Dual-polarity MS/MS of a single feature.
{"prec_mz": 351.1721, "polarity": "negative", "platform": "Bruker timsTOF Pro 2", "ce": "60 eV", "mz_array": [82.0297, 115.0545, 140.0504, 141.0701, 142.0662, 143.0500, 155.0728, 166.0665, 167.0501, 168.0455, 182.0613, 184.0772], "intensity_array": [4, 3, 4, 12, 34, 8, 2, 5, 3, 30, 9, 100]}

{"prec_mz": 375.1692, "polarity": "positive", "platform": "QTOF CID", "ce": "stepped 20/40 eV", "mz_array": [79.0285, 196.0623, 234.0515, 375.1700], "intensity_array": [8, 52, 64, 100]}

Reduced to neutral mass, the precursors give 352.1794 from 351.1721 as [M-H]-; 352.1800 from 375.1692 as [M+Na]+.
Q: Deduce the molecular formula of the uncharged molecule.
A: C21H24N2O3
Q: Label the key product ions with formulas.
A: from the [M+Na]+ precursor, 234.0515 C13H9NNaO2+, 196.0623 C12H8N2O+
Q: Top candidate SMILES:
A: Cc1[nH]c(=O)c(C(=O)NCCC2CC3CCC2O3)cc1-c1ccccc1
Q: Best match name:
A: 6-methyl-N-(2-{7-oxabicyclo[2.2.1]heptan-2-yl}ethyl)-2-oxo-5-phenyl-1,2-dihydropyridine-3-carboxamide
